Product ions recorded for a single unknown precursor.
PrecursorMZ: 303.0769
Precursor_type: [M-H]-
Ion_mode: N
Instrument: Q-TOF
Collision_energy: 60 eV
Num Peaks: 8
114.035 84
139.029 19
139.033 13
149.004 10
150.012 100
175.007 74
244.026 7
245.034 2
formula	C13H13ClN6O
groups	amide, benzene ring, indole, aryl chloride
smiles	c12ccc(Cl)cc1[nH]c(C(=O)NC(C)c1nnnn1C)c2
